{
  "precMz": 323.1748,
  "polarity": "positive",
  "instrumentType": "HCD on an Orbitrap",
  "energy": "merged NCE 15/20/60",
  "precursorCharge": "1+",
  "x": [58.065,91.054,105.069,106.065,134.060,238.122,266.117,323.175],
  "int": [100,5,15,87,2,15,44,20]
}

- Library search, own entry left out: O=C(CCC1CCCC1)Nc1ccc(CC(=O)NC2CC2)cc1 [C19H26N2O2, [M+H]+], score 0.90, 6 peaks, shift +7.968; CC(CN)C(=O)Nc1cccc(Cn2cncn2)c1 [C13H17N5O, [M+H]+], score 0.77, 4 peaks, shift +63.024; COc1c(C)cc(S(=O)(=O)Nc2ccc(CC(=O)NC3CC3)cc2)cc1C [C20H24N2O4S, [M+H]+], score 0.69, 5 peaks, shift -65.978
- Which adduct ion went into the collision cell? [M+H]+
- Formulas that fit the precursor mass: C10H20F2N8O2 (-0.6 ppm), C12H23F5N2O2 (-1.4 ppm), C20H22N2O2 (-1.9 ppm); 15 CHNOPSFCl formulas within 5 ppm
- State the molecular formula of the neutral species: C20H22N2O2
- Diagnostic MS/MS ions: 91.054 = benzyl/tropylium
- Resolved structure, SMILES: O=C(CCc1ccccc1)Nc1ccc(CC(=O)NC2CC2)cc1
